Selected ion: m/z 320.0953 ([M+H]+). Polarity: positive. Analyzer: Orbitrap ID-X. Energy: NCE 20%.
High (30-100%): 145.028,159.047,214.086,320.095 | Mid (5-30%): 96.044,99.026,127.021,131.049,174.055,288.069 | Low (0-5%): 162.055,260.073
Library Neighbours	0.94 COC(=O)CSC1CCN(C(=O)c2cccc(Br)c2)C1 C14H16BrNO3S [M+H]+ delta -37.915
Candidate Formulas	C16H17NO4S (+0.6 ppm), C14H19F2NOS2 (+1.3 ppm), C11H18ClN5O2S (+3.3 ppm), C10H18N5O3PS (+3.8 ppm), C17H18FNS2 (+4.9 ppm); 30 CHNOPSFCl formulas within 5 ppm
Formula	C16H17NO4S
Fragments	214.086 C13H12NO2+; 159.047 C7H11O2S+; 145.028 C9H5O2+
Smiles	COC(=O)CSC1CCN(C(=O)c2cc3ccccc3o2)C1
